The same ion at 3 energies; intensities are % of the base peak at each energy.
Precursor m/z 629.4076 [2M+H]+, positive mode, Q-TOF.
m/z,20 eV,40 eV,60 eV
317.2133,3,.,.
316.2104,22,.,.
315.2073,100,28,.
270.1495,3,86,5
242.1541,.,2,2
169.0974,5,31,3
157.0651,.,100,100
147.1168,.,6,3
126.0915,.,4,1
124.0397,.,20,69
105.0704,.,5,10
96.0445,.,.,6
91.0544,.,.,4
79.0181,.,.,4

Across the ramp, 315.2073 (C19H27N2O2+) is the base peak at the low end and 157.0651 (C11H9O+) at the high end.
- Which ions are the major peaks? 315.2073 C19H27N2O2+, 270.1495 C17H20NO2+, 169.0974 C8H13N2O2+, 157.0651 C11H9O+, 124.0397 C6H6NO2+
- Anyone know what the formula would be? C19H26N2O2
- Name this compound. 5-[(dimethylamino)methyl]-N-(2-phenylpentan-2-yl)furan-2-carboxamide
- Assigned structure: CCCC(C)(NC(=O)c1ccc(CN(C)C)o1)c1ccccc1
